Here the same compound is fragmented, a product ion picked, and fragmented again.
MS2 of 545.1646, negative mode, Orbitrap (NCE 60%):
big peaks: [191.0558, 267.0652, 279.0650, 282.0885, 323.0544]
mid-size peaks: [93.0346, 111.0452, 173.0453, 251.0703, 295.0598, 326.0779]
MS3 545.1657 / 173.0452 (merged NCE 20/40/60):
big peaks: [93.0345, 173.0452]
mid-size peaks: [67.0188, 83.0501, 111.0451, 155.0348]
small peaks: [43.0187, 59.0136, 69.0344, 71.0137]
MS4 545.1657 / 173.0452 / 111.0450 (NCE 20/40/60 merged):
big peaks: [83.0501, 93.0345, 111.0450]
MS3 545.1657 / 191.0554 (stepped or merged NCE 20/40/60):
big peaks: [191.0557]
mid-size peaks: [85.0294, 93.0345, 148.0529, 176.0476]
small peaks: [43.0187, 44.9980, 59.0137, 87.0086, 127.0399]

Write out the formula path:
C27H29O12-, minus C20H20O7 gives C7H9O5-, minus CH2O3 gives C6H7O2-
C27H29O12-, minus C20H18O6 gives C7H11O6-
{"adduct": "[M-H]-", "formula": "C27H30O12", "smiles": "COc1cc(C2Oc3c(OC)cc(C=CC(=O)OC4CC(O)(C(=O)O)CC(O)C4O)cc3C2CO)ccc1O"}
